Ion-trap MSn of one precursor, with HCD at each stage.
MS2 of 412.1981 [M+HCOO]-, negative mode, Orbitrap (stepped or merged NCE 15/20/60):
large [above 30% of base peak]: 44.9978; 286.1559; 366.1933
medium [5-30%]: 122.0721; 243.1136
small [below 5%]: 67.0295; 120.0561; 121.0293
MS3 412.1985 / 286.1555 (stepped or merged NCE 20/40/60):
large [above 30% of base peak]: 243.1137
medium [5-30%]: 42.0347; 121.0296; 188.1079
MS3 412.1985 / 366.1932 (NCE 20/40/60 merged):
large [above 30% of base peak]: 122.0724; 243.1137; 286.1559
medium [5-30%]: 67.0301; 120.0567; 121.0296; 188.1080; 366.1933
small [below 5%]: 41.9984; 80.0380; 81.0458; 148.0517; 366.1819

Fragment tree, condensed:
C21H26N5O4-, minus C5H6N2O2 gives C16H20N3O2-
C21H26N5O4-, minus CH2O2 gives C20H24N5O2-
Provide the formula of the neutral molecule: C20H25N5O2. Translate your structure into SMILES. O=C(NCc1ccc(C(=O)N2CCCCC2)cc1)N1CCn2cncc2C1.
